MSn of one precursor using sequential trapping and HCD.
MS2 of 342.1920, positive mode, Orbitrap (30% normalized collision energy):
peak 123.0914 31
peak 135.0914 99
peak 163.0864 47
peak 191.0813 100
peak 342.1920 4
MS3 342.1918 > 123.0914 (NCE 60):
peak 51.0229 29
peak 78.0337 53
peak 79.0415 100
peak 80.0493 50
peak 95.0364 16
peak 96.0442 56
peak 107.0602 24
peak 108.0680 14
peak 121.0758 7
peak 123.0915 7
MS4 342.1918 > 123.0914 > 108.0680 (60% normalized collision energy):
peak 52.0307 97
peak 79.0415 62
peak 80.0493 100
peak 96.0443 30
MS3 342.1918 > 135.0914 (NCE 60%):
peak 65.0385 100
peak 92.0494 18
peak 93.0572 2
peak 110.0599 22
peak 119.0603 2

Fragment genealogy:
C18H24N5O2+ -(C11H13N3O2)-> C7H11N2+ -(CH3)-> C6H8N2+
C18H24N5O2+ -(C10H13N3O2)-> C8H11N2+
Precursor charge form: [M+H]+
So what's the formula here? C18H23N5O2
Suggested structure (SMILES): CC(C(=O)NCc1cccnc1N(C)C)n1nc2c(cc1=O)CCC2
